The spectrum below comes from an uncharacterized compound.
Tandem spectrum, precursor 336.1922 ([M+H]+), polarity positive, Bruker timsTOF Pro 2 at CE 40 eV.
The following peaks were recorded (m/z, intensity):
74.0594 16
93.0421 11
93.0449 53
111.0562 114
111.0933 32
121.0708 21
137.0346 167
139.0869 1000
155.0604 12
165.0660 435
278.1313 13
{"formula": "C17H25N3O4", "name": "1-{1,9-dioxaspiro[5.5]undecan-4-yl}-3-(1-ethyl-2-oxo-1,2-dihydropyridin-3-yl)urea", "smiles": "N(C(=O)Nc1cccn(CC)c1=O)C1CCOC2(CCOCC2)C1"}
